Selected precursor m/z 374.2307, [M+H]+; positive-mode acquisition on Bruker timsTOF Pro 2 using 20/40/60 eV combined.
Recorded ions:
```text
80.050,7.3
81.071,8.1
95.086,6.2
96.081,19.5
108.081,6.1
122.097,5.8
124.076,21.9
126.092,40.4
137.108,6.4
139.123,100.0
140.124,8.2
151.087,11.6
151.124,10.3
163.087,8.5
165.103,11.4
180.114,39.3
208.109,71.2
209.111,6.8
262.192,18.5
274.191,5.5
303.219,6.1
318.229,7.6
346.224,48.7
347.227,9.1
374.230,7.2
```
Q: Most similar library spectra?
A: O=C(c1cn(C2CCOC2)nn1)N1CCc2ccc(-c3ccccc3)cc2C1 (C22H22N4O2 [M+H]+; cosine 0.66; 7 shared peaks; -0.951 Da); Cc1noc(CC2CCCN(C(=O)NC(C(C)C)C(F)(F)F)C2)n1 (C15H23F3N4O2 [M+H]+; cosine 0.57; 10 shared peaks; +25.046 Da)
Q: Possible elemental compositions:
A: C23H32FNS (-1.4 ppm), C18H27N7O2 (+2.1 ppm), C13H27F4N7O (+5.6 ppm), C10H28FN9O5 (+9.9 ppm), C12H32FN7O3S (-10.0 ppm); 38 CHNOPSFCl formulas within 10 ppm
Q: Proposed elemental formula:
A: C18H27N7O2
Q: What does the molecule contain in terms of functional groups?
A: amide; piperidine
Q: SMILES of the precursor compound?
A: O=C(Cn1cnnn1)N1CCCC(Cc2nc(C3CCCCCC3)no2)C1
Q: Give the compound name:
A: 1-{3-[(3-cycloheptyl-1,2,4-oxadiazol-5-yl)methyl]piperidin-1-yl}-2-(1H-1,2,3,4-tetrazol-1-yl)ethan-1-one
